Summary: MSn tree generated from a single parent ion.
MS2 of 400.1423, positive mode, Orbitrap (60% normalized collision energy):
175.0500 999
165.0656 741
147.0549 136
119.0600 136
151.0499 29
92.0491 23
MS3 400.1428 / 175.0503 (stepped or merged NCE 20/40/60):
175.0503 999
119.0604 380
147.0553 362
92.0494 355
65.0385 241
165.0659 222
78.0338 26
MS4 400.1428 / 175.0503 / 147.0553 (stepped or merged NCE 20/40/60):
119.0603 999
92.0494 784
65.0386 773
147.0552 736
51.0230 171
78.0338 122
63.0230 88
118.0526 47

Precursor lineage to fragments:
C21H23ClN3O3+, minus C12H16ClNO gives C9H7N2O2+, minus CO gives C8H7N2O+
Adduct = [M+H]+
Formula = C21H22ClN3O3
Name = N-{[4-(2-chlorophenyl)oxan-4-yl]methyl}-3-methyl-2-oxo-2,3-dihydro-1H-1,3-benzodiazole-5-carboxamide
Smiles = Cn1c(=O)[nH]c2ccc(C(=O)NCC3(c4ccccc4Cl)CCOCC3)cc21
